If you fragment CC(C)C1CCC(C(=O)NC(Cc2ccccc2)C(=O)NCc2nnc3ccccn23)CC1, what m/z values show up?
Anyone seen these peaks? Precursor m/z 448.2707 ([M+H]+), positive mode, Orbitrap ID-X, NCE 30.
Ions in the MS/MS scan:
120.055 (3), 120.080 (17), 125.132 (2), 132.055 (12), 149.082 (100), 296.151 (31)
